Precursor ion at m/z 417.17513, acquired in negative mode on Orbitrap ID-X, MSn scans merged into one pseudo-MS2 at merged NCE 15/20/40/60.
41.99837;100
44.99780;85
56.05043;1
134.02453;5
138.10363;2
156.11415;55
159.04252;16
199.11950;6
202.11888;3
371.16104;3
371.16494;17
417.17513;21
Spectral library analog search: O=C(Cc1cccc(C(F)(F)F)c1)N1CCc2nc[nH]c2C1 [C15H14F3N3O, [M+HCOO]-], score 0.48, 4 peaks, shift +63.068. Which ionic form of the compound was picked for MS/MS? [M+HCOO]-. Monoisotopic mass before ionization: 372.1773. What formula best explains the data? C17H23F3N4O2. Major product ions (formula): 159.04252 C8H6F3-, 156.11415 C7H14N3O-, 41.99837 CNO-. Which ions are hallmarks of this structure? 41.99837 = cyanate. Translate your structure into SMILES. NC(=O)NCC1CCCN(C(=O)NCCc2ccccc2C(F)(F)F)C1.
